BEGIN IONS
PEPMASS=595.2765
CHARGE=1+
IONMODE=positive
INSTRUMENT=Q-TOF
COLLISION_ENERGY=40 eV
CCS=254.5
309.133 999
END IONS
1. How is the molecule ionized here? [2M+Na]+
2. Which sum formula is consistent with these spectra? C15H18N4O2
